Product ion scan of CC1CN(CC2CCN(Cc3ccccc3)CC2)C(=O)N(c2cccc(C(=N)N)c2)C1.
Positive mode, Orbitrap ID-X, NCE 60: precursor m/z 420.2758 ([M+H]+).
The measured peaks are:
65.038 2 C5H5+
84.080 4 C5H10N+
91.054 100 C7H7+
96.080 7 C6H10N+
98.096 9 C6H12N+
188.143 15 C13H18N+
216.114 4 C12H14N3O+
228.114 5 C13H14N3O+
